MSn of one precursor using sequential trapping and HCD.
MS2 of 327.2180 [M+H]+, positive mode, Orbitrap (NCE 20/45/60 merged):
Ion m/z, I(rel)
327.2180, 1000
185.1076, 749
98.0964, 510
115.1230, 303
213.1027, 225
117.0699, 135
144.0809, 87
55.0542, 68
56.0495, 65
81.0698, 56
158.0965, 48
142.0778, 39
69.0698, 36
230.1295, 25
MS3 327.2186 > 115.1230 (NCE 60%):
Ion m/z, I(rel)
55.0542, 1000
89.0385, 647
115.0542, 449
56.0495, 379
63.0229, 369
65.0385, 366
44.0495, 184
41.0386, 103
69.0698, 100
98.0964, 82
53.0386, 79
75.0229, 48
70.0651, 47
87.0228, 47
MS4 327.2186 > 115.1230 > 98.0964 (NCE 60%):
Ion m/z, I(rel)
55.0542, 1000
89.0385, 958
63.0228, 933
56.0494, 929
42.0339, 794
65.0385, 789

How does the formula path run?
C19H27N4O+ -(C13H12N2O)-> C6H15N2+ -(H3N)-> C6H12N+
Best-fit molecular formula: C19H26N4O. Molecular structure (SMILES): Cc1cc(C)n(-c2ccc(CC(=O)N3CC(CN)CC3C)cc2)n1.
